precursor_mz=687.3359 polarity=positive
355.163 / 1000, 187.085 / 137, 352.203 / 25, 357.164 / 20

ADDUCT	[2M+Na]+
FORMULA	C18H24N2O4
FRAGMENTS	355.163 C18H24N2NaO4+, 187.085 C9H12N2NaO+
SMILES	CCNC(=O)c1ccc(NC(=O)CC2(C(=O)O)CCCCC2)cc1
INSTRUMENT	Bruker timsTOF Pro 2
COLLISION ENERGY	40 eV
CCS	261.2
